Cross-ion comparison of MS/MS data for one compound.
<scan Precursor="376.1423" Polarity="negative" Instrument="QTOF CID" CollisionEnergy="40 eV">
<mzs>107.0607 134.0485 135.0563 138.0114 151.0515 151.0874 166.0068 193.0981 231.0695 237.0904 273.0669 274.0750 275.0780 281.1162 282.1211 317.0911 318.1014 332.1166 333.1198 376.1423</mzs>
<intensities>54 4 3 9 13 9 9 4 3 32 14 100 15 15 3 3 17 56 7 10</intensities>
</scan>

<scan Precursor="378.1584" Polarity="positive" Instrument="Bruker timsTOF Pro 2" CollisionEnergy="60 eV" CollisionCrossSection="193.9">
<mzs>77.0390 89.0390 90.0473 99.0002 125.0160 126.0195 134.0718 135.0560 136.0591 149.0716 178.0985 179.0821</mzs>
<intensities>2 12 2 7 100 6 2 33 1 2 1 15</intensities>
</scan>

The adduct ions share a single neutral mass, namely 377.1496 from 376.1423 as [M-H]-; 377.1511 from 378.1584 as [M+H]+.
{"formula": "C19H24ClN3O3", "fragments": "from the [M+H]+ precursor, 179.0821 C9H11N2O2+; 135.0560 C7H7N2O+; 125.0160 C7H6Cl+; 89.0390 C7H5+", "smiles": "CC1Cc2c(C(=O)N(CCCO)Cc3cccc(Cl)c3)n[nH]c2C(C)O1"}
